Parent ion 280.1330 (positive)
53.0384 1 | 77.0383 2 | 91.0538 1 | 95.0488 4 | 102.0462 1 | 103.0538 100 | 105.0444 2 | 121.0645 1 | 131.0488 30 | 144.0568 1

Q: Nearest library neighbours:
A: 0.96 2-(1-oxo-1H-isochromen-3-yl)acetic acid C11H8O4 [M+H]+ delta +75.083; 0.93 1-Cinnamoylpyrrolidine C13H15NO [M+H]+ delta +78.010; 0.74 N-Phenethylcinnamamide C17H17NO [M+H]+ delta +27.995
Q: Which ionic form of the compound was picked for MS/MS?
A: [M+H-H2O]+
Q: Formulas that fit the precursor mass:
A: C18H19NO3 (-0.7 ppm), C10H21ClFN5O2 (-1.7 ppm), C15H20FNO4 (-4.5 ppm); 16 CHNOPSFCl formulas within 5 ppm
Q: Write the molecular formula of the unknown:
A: C18H19NO3
Q: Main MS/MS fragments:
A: 131.0488 C9H7O+; 103.0538 C8H7+; 95.0488 C6H7O+
Q: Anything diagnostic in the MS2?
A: 77.0383 = phenyl
Q: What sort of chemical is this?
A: Phenylpropanoids and polyketides > Cinnamic acids and derivatives > Cinnamic acid amides
Q: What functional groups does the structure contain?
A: amide, alcohol, methoxy, benzene ring
Q: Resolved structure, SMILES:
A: COc1ccc(C(O)CNC(=O)C=Cc2ccccc2)cc1
Q: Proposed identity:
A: (-)-aegeline
Q: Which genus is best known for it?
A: Aegle
Q: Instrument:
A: Orbitrap ID-X
Q: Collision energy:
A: 60% (normalized)
